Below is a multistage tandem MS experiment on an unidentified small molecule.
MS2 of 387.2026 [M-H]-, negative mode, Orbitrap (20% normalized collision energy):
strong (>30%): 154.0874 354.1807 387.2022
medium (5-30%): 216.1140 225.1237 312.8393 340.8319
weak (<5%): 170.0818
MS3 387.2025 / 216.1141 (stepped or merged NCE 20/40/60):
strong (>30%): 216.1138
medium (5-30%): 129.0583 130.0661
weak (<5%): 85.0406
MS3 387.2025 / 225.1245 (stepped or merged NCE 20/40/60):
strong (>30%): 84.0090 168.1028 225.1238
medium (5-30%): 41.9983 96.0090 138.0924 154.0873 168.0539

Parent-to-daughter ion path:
C20H27N4O4-, minus C8H13NO3 gives C12H14N3O-
C20H27N4O4-, minus C9H10N2O gives C11H17N2O3-
FORMULA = C20H28N4O4
NAME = Ilomastat
SMILES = ONC(=O)CC(CC(C)C)C(=O)NC(Cc1c[nH]c2ccccc12)C(=O)NC
